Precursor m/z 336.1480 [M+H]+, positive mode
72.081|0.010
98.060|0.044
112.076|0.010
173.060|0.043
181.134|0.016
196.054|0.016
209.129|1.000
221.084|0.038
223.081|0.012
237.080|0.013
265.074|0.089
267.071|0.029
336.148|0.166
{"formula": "C17H22ClN3O2", "fragments": "265.074 C13H14ClN2O2+, 221.084 C12H14ClN2+, 209.129 C11H17N2O2+, 98.060 C5H8NO+", "rdbe": "8", "groups": "amide, urea, benzene ring, piperidine, pyrrolidine, aryl chloride", "name": "N-(3-chlorophenyl)-1-(pyrrolidine-1-carbonyl)piperidine-3-carboxamide", "smiles": "O=C(Nc1cccc(Cl)c1)C1CCCN(C(=O)N2CCCC2)C1", "instrument": "Bruker timsTOF Pro 2", "collision_energy": "20 eV", "ccs": "183.7"}
